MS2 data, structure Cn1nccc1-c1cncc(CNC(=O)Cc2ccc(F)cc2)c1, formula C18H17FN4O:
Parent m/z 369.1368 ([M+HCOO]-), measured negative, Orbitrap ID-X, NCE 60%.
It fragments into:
41.9980  5%, 44.9976  100%, 109.0452  18%, 158.0715  10%
